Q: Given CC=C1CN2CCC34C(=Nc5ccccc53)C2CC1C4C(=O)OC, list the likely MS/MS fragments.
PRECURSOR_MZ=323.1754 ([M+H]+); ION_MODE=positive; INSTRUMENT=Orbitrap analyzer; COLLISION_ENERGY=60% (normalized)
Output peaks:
220.112	999
167.073	623
234.127	556
156.081	527
180.081	474
205.089	415
168.081	410
218.097	384
